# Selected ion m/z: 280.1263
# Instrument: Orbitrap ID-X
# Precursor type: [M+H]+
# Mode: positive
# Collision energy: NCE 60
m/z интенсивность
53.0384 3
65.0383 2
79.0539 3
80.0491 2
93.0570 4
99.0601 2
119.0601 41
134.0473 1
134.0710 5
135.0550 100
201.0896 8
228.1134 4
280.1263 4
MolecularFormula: C14H15F2N3O. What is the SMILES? Cc1cncc(-c2noc(C3(C(F)F)CCCC3)n2)c1.
